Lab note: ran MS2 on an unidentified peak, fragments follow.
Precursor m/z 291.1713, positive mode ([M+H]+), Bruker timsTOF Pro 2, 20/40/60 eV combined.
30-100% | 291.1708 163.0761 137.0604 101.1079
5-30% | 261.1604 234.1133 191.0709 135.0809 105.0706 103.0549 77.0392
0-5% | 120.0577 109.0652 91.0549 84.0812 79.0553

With [M+H]+ as the ion type, we get M = 291.1713 - 1.0073 = 290.1640.
Mass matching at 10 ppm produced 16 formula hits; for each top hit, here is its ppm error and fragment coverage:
C9H22N8OS +1.0 ppm, 95%
C16H22N2O3 +3.4 ppm, 100%
C11H23ClN6O +6.3 ppm, 78%
C10H23N6O2P +6.9 ppm, 73%
C9H19FN8O2 +8.7 ppm, 95%
We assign C16H22N2O3, which fits the MS/MS peaks best (+3.4 ppm; RDBE = 7).
Taking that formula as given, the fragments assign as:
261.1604 C15H21N2O2+, loss of formaldehyde (CH2O)
163.0761 C10H11O2+, loss of C6H12N2O
137.0604 C8H9O2+, loss of C8H14N2O
135.0809 C9H11O+, loss of C7H12N2O2
105.0706 C8H9+, loss of C8H14N2O3
103.0549 C8H7+, loss of C8H16N2O3
101.1079 C5H13N2+, loss of C11H10O3
In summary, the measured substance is COc1ccc2c(c1)OCC(C(=O)N1CCNCC1C)C2, of composition C16H22N2O3.
